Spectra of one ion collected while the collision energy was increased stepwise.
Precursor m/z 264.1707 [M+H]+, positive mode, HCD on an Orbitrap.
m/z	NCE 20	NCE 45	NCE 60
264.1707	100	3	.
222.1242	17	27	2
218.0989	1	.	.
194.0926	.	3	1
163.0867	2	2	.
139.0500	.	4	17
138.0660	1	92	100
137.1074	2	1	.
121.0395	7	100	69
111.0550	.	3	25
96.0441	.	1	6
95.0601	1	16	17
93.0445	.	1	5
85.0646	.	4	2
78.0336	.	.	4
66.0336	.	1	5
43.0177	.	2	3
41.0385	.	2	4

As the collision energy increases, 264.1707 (C14H22N3O2+) gives way to 138.0660 (C6H8N3O+) as the dominant ion.
Formula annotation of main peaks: 222.1242 C11H16N3O2+, 138.0660 C6H8N3O+, 121.0395 C6H5N2O+, 95.0601 C5H7N2+. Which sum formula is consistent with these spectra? C14H21N3O2. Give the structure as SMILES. CC(C)Nc1ccc(C(=O)NC2(C)CCOC2)cn1. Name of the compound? N-(3-methyloxolan-3-yl)-6-[(propan-2-yl)amino]pyridine-3-carboxamide.
